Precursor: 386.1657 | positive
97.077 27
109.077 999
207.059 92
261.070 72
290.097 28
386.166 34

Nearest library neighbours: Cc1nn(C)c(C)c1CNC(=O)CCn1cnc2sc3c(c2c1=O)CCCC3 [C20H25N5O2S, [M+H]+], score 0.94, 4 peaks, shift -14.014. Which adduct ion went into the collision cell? [M+H]+. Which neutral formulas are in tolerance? C19H29ClNO3P (+2.8 ppm), C19H23N5O2S (+3.1 ppm), C16H27ClF3N3S (+4.7 ppm), C14H26F6NO2P (-5.5 ppm), C15H25F2NO8 (+9.3 ppm); 89 CHNOPSFCl formulas within 10 ppm. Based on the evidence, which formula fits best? C19H23N5O2S. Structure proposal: Cc1c(CNC(=O)CCn2cnc3sc4c(c3c2=O)CCCC4)cnn1C. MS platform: Bruker timsTOF Pro 2. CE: 20/40/60 eV combined. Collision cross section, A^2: 181.4.
